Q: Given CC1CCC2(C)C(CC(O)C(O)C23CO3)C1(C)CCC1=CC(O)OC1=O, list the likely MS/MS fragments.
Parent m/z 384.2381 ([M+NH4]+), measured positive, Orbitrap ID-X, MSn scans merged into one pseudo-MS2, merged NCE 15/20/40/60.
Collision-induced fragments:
m/z	Relative intensity	label
91.0541	272	C7H7+
93.0697	305	C7H9+
95.0854	241	C7H11+
105.0698	415	C8H9+
107.0854	379	C8H11+
119.0854	327	C9H11+
123.0804	351	C8H11O+
285.1853	388	C19H25O2+
295.1696	244	C20H23O2+
301.1803	484	C19H25O3+
303.1959	315	C19H27O3+
313.1801	872	C20H25O3+
319.1908	997	C19H27O4+
331.1905	1000	C20H27O4+
349.2010	487	C20H29O5+
384.2389	270
